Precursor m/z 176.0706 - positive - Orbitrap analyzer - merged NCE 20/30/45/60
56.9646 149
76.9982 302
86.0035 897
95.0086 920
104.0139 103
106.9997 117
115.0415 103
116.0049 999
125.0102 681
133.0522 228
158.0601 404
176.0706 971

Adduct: [M+H-2H2O]+
Neutral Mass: 211.0845
Formula: C10H13NO4
Smiles: Cc1cccc(=O)n1CC(C)(O)C(=O)O
